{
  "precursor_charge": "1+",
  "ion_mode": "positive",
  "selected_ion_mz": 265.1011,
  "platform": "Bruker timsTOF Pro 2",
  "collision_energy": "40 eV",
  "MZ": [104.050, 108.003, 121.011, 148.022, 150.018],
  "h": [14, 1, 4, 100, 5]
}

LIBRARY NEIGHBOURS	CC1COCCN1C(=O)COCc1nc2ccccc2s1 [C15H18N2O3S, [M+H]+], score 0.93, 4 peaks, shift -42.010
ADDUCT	[M+H]+
CANDIDATE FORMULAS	C13H16N2O2S (+2.2 ppm), C10H14F2N2O4 (+6.3 ppm), C8H16F4N2OS (+7.1 ppm); 24 CHNOPSFCl formulas within 10 ppm
FORMULA	C13H16N2O2S
GROUPS	amide, benzene ring, thiazole
SMILES	CC(C)NC(=O)COCc1nc2ccccc2s1
